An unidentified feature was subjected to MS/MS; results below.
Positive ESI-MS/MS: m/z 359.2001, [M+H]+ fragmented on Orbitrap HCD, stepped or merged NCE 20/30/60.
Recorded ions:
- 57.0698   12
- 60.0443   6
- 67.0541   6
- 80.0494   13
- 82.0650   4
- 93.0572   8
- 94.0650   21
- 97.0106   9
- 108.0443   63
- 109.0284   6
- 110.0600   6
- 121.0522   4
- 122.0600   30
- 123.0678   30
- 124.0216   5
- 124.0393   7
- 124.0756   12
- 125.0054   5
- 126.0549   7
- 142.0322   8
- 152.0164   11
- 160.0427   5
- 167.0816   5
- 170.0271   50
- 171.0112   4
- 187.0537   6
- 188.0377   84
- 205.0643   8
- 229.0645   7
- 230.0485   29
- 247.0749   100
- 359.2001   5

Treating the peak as [M+H]+ leaves a neutral of 359.2001 - 1.0073 = 358.1928 Da.
Exam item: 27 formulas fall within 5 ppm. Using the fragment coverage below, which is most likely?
C15H24F2N6O2 -0.2 ppm, 93%
C17H30N2O4S +0.5 ppm, 100%
C16H28FN4O2P -1.6 ppm, 66%
The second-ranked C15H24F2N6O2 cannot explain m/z 97.0106, whereas C17H30N2O4S assigns it as C5H5S+.
Best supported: C17H30N2O4S, mass error +0.5 ppm, RDBE 4.
Assign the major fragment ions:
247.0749 C9H15N2O4S+, loss of C8H16
188.0377 C7H10NO3S+, loss of C10H21NO
170.0271 C7H8NO2S+, loss of C10H23NO2
122.0600 C7H8NO+, loss of C10H23NO3S
108.0443 C6H6NO+, loss of C11H25NO3S
Substructures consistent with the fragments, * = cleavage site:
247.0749 *NC(=O)C1CCS(=O)(=O)C12CN(C(C)=O)C2
Solution: 2-acetyl-5,5-dioxo-N-(2,4,4-trimethylpentan-2-yl)-5lambda6-thia-2-azaspiro[3.4]octane-8-carboxamide (C17H30N2O4S), SMILES CC(=O)N1CC2(C1)C(C(=O)NC(C)(C)CC(C)(C)C)CCS2(=O)=O.
